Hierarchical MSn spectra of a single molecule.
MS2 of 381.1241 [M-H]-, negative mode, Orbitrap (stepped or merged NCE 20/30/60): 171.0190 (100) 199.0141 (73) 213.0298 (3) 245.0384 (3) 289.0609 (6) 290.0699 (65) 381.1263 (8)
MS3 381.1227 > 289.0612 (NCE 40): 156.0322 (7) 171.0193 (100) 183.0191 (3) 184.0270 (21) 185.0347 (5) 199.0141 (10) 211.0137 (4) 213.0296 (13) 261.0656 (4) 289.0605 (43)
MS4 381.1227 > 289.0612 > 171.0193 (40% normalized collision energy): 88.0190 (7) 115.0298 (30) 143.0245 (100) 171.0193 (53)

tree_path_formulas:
C24H17N2O3- -(C7H8)-> C17H9N2O3- -(C8H6O)-> C9H3N2O2-
Question: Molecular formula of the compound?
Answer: C24H18N2O3
Question: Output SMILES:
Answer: N#Cc1c[nH]c2cc(OCc3ccccc3)c(OCc3ccccc3)cc2c1=O
